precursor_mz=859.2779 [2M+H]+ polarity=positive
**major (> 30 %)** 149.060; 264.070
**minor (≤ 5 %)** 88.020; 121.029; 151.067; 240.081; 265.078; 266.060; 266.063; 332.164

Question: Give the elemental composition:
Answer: C21H23N3O5S
Question: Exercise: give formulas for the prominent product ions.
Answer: 264.070 C13H14NO3S+; 149.060 C9H9O2+; 88.020 C3H6NS+
Question: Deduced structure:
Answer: CCOc1ccc(C(=O)N2CSCC2C(=O)Nc2ccc(NC(=O)OC)cc2)cc1
Question: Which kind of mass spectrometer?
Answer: Bruker timsTOF Pro 2
Question: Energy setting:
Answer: 40 eV
